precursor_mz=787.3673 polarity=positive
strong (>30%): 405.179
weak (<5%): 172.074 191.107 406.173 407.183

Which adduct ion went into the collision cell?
[2M+Na]+
Anyone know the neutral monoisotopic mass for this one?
382.1893
Formula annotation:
C22H26N2O4
Peak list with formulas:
405.179 C22H26N2NaO4+, 191.107 C12H15O2+
Unsaturation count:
11
Propose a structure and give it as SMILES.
CC(C)C(NC(=O)N1CCc2ccc(O)cc2C1)c1ccc2c(c1)OCCO2
What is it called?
N-[1-(2,3-dihydro-1,4-benzodioxin-6-yl)-2-methylpropyl]-7-hydroxy-1,2,3,4-tetrahydroisoquinoline-2-carboxamide
Which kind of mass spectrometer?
Bruker timsTOF Pro 2
CE:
60 eV
CCS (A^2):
271.7
